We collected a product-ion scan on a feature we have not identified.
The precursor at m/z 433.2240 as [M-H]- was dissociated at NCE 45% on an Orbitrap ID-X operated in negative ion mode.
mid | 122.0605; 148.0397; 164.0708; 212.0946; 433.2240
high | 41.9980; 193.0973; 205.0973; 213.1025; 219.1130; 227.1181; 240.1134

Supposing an [M-H]- ion, M works out to 433.2240 + 1.0073 = 434.2313 Da.
Formula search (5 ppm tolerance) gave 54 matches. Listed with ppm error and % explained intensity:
C20H31ClN8O +0.8 ppm, 73%
C25H30N4O3 -1.2 ppm, 100%
C19H31N8O2P +1.2 ppm, 100%
C16H32FN8O3P -1.4 ppm, 100%
C18H27FN10O2 +2.4 ppm, 100%
Parsimony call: C25H30N4O3 (-1.2 ppm, RDBE 13) beats C19H31N8O2P, which covers the fragments equally but needs more heteroatom kinds.
MS2 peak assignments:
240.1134 C14H14N3O-, loss of C11H15NO2
227.1181 C14H15N2O-, loss of C11H14N2O2
219.1130 C12H15N2O2-, loss of C13H14N2O
213.1025 C13H13N2O-, loss of C12H16N2O2
212.0946 C13H12N2O-, loss of C12H17N2O2
205.0973 C11H13N2O2-, loss of C14H16N2O
193.0973 C10H13N2O2-, loss of C15H16N2O
148.0397 C8H6NO2-, loss of C17H23N3O
41.9980 CNO-, loss of C24H29N3O2; cyanate
Substructure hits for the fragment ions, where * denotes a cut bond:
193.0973 *N(*)CC(=O)NCc1cccc(OC)c1
148.0397 *Oc1cccc(CNC(*)=O)c1
This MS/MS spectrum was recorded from COc1cccc(CNC(=O)CN2CCC3(CC2)N=C(c2ccc(C)c(C)c2)C(=O)N3)c1, which has the formula C25H30N4O3.
Likely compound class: Organic acids and derivatives > Carboxylic acids and derivatives
